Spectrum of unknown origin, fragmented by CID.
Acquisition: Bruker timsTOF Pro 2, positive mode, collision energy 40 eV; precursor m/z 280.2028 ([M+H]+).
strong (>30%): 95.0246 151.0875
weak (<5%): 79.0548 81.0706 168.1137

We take [M+H]+, so the intact neutral weighs 280.2028 - 1.0073 = 279.1955 Da.
9 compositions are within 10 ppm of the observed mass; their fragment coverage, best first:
C15H25N3O2 +3.0 ppm, 100%
C13H30NO3P -2.9 ppm, 98%
C14H30ClNO2 -3.5 ppm, 97%
C10H26ClN7 +6.1 ppm, 97%
C8H25N9S +0.6 ppm, 35%
Result: C15H25N3O2 explains the most MS/MS signal at +3.0 ppm, RDBE 5.
Product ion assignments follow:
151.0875 C8H11N2O+, loss of C7H15NO
95.0246 C4H3N2O+, loss of C11H23NO
This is N-[1-(1-methoxycyclobutyl)ethyl]-1-(2-methylpropyl)-1H-pyrazole-4-carboxamide (C15H25N3O2): COC1(C(C)NC(=O)c2cnn(CC(C)C)c2)CCC1
